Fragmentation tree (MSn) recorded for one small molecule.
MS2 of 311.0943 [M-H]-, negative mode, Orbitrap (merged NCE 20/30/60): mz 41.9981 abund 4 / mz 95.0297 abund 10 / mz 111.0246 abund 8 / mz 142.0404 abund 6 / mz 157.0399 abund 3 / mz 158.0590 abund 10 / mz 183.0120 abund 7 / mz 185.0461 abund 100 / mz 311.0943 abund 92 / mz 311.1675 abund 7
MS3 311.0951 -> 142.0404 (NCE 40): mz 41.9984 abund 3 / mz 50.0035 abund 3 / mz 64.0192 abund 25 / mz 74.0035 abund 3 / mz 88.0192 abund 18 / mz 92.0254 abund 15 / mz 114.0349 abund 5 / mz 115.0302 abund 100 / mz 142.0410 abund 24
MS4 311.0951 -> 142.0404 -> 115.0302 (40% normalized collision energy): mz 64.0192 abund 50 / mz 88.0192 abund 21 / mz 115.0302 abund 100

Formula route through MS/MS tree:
C16H12FN4O2- -(C8H8FNO2)-> C8H4N3- -(CHN)-> C7H3N2-
formula: C16H13FN4O2
smiles: c1(C(=O)Nc2cccc(-c3ncn[nH]3)c2)cc(F)ccc1OC
